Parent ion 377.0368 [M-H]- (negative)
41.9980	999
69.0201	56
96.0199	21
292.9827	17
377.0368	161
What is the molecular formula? C14H15BrN6O2. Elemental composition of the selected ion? C14H14BrN6O2-. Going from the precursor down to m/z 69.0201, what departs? C13H13BrN2O2. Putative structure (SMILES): CC(C)C(Oc1ccc(Br)cc1)c1noc(Cn2cnnn2)n1. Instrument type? Orbitrap ID-X. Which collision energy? NCE 15.
